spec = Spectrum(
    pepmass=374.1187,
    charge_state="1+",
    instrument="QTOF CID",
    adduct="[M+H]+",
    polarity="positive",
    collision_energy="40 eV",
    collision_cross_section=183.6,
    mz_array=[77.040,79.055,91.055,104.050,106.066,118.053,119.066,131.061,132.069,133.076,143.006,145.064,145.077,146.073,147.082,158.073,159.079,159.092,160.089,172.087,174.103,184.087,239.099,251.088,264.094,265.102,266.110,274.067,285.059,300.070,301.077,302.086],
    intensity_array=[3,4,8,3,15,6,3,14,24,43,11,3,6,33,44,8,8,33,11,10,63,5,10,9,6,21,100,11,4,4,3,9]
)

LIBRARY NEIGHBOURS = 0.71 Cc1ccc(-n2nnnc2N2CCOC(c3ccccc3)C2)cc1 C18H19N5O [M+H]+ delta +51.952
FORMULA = C18H17ClFN5O
NAME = 2-(2-chloro-4-fluorophenyl)-4-[1-(4-methylphenyl)-1H-1,2,3,4-tetrazol-5-yl]morpholine
SMILES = Cc1ccc(-n2nnnc2N2CCOC(c3ccc(F)cc3Cl)C2)cc1
